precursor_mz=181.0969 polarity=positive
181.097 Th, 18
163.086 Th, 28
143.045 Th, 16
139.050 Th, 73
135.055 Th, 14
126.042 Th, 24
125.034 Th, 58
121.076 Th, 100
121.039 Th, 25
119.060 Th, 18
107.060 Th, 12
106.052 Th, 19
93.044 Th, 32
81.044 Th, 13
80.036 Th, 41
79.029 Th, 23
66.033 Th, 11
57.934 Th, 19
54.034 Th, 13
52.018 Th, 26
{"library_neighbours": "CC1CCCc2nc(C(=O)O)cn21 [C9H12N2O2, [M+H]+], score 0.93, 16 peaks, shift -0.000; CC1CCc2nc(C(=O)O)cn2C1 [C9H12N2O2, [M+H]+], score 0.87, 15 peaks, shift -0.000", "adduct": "[M+H]+", "neutral_mass": "180.0899", "candidate_formulas": "C9H12N2O2 (-1.4 ppm), C4H13ClN6 (+3.3 ppm)", "formula": "C9H12N2O2", "smiles": "C1CCc2ncc(C(=O)O)n2C1C", "instrument": "Orbitrap ID-X", "collision_energy": "NCE 60"}
